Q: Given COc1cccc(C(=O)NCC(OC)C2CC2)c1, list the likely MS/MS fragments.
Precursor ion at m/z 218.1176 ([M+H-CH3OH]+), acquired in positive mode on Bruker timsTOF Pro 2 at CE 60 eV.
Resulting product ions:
strong (>30%): 77.0388 [C6H5+] 92.0264 [C6H4O+]
medium (5-30%): 63.0233 [C5H3+] 107.0494 [C7H7O+]
weak (<5%): 62.0149 [C5H2+] 64.0307 [C5H4+] 79.0547 [C6H7+]
